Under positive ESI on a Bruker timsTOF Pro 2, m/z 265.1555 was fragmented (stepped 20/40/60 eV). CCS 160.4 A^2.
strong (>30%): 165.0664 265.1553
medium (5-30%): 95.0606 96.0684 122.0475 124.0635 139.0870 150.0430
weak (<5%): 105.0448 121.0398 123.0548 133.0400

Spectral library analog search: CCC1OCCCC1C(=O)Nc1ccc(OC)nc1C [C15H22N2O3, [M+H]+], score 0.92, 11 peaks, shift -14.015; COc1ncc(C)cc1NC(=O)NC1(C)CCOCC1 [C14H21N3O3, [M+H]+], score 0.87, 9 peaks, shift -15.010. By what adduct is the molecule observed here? [M+H]+. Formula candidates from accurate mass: C14H20N2O3 (+3.1 ppm), C12H22F2N2S (+4.0 ppm), C11H24N2O3S (-9.6 ppm), C14H23ClF2 (+9.8 ppm); 13 CHNOPSFCl formulas within 10 ppm. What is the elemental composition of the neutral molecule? C14H20N2O3. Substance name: N-(6-methoxy-2-methylpyridin-3-yl)-2-methyloxane-3-carboxamide. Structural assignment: COc1ccc(NC(=O)C2CCCOC2C)c(C)n1.
